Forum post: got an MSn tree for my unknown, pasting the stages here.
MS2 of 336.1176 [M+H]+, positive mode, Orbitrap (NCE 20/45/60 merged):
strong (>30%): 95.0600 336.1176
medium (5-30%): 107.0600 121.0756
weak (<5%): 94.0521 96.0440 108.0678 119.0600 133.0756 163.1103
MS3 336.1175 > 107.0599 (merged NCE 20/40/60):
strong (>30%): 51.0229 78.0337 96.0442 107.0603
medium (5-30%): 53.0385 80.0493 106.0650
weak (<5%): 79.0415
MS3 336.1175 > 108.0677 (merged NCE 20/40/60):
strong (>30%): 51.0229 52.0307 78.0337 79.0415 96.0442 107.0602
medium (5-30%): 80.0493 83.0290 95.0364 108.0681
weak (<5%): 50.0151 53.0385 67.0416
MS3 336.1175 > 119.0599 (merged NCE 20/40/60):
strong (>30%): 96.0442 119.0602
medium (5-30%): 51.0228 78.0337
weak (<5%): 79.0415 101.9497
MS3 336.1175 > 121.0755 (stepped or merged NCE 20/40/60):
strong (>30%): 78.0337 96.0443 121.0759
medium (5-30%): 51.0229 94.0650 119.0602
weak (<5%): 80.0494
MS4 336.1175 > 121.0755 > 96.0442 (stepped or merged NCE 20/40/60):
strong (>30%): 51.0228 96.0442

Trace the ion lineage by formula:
C16H19FN3O2S+ -(C10H12FNO2S)-> C6H7N2+
C16H19FN3O2S+ -(C10H11FNO2S)-> C6H8N2+
C16H19FN3O2S+ -(C9H12FNO2S)-> C7H7N2+
C16H19FN3O2S+ -(C9H10FNO2S)-> C7H9N2+
- What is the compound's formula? C16H18FN3O2S
- Translate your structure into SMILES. Cc1cc(S(=O)(=O)N2CCN(c3ccccn3)CC2)ccc1F
